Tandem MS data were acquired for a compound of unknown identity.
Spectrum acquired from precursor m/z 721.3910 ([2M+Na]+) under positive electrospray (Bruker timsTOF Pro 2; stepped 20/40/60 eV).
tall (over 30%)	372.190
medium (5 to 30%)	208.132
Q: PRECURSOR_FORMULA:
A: C36H54N6NaO8+
Q: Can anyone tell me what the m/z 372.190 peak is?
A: C18H27N3NaO4+
Q: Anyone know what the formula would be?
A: C18H27N3O4
Q: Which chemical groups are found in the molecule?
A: urea, pyridine
Q: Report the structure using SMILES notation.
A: CCOc1ncccc1NC(=O)N(CC1CCCO1)CC1CCCO1
